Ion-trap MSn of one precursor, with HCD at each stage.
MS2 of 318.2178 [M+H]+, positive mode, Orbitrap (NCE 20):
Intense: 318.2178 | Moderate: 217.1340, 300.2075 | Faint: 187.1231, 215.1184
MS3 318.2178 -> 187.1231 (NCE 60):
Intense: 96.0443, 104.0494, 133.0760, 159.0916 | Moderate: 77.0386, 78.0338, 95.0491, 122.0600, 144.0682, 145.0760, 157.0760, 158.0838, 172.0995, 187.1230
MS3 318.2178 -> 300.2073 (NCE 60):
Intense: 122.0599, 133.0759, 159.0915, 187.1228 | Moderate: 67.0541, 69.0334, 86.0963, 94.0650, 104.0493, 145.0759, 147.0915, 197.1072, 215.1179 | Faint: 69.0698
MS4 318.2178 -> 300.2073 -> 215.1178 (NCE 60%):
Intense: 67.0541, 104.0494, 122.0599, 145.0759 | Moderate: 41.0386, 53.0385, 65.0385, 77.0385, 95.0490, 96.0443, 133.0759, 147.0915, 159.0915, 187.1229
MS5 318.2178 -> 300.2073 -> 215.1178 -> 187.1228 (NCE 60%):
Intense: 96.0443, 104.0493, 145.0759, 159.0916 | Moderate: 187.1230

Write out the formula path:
C18H28N3O2+ -(C6H13NO2)-> C12H15N2+
C18H28N3O2+ -(H2O)-> C18H26N3O+ -(C5H11N)-> C13H15N2O+ -(CO)-> C12H15N2+
formula: C18H27N3O2
smiles: CC(O)c1cccc(N2CCC(C(=O)N3CCCCC3)CC2)n1
